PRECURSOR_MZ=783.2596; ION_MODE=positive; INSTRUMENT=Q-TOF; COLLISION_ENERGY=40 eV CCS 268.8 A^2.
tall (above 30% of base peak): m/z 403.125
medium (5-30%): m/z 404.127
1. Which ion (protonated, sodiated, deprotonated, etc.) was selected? [2M+Na]+
2. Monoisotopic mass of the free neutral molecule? 380.1348
3. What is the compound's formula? C19H19F3N2O3
